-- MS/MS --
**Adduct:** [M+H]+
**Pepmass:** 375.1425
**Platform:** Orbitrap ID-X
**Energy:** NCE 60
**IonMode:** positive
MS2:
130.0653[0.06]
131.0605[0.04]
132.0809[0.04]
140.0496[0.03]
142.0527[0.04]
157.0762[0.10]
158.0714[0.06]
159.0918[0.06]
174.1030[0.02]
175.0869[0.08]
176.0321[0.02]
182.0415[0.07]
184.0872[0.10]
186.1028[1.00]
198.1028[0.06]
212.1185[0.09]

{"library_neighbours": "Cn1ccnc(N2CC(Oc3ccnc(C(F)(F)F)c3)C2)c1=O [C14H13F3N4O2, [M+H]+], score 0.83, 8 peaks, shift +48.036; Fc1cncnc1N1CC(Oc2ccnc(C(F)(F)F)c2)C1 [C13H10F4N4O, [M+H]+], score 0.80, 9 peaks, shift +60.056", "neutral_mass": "374.1354", "formula": "C19H17F3N4O", "fragments": "212.1185 C13H14N3+; 186.1028 C11H12N3+; 184.0872 C11H10N3+; 182.0415 C9H6F2NO+; 157.0762 C10H9N2+", "smiles": "N#Cc1cc2c(nc1N1CC(Oc3ccnc(C(F)(F)F)c3)C1)CCCC2"}
